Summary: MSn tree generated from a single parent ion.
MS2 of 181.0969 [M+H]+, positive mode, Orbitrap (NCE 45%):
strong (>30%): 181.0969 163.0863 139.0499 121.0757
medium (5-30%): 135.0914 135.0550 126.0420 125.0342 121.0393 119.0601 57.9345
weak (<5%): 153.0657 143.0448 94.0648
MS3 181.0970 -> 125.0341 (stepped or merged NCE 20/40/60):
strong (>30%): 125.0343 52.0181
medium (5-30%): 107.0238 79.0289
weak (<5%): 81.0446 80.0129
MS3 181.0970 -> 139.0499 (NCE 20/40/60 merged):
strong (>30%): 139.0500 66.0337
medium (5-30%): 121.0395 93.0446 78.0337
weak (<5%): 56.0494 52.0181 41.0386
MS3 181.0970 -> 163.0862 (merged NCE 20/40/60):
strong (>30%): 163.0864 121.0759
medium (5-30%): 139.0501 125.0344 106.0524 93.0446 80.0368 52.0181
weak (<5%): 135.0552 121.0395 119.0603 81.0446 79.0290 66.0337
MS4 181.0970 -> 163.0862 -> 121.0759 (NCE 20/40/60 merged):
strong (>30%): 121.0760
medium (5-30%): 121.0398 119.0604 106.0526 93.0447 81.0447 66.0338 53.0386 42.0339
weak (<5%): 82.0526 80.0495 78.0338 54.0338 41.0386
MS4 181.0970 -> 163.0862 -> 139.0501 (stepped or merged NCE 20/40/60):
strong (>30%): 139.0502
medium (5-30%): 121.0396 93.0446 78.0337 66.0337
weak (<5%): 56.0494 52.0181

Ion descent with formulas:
C9H13N2O2+ -(C4H8)-> C5H5N2O2+
C9H13N2O2+ -(C3H6)-> C6H7N2O2+
C9H13N2O2+ -(H2O)-> C9H11N2O+ -(C2H2O)-> C7H9N2+
What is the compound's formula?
C9H12N2O2
What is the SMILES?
CC1CCCc2ncc(C(=O)O)n21
